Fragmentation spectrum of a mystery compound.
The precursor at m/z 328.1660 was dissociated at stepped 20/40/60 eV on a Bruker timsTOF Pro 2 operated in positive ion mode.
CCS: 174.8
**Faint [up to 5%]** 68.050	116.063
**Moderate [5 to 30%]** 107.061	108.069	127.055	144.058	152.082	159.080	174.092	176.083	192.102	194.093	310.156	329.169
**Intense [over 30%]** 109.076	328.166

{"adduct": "[M+H]+", "formula": "C18H21N3O3", "smiles": "COc1cccc(C2CC(O)CN2C(=O)c2cc(C)nc(C)n2)c1"}
